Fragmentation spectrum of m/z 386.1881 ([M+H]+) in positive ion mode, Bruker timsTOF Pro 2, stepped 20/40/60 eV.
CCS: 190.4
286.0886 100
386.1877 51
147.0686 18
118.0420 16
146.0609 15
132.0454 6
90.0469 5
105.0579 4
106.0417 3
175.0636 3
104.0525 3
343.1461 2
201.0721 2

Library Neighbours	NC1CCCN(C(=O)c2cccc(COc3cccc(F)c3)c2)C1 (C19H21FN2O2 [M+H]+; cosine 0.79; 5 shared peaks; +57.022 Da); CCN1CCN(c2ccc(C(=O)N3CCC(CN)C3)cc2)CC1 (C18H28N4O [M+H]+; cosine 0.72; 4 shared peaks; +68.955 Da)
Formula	C21H24FN3O3
Fragments	286.0886 C16H13FNO3+
Smiles	c1cc(OCC(=O)NCc2ccc(C(=O)N3CCN(C)CC3)cc2)ccc1F
